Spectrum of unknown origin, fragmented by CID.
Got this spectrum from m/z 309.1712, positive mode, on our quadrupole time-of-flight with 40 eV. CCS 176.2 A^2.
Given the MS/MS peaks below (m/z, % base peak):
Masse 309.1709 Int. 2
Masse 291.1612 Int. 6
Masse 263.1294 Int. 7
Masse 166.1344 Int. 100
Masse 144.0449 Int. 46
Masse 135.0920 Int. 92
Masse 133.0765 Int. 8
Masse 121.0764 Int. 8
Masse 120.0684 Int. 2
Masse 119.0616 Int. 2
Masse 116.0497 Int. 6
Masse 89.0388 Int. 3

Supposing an [M+H]+ ion, M works out to 309.1712 - 1.0073 = 308.1639 Da.
Tolerance 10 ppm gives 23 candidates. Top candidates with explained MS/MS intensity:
C18H20N4O +0.7 ppm, 99%
C8H18F2N10O +2.0 ppm, 94%
C15H21FN4O2 -3.0 ppm, 95%
C13H20F4N4 +4.9 ppm, 75%
C11H17FN10 +5.7 ppm, 81%
The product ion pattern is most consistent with C18H20N4O (mass error +0.7 ppm, RDBE 11).
Subformula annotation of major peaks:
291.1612 C18H19N4+, loss of water (H2O)
263.1294 C16H15N4+, loss of C2H6O
166.1344 C9H16N3+, loss of C9H5NO
144.0449 C9H6NO+, loss of C9H15N3
135.0920 C8H11N2+, loss of C10H10N2O
133.0765 C8H9N2+, loss of C10H12N2O
121.0764 C7H9N2+, loss of C11H12N2O
The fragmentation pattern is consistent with CN(CC1CCn2ccnc2C1)C(=O)c1cc2ccccc2[nH]1, formula C18H20N4O.
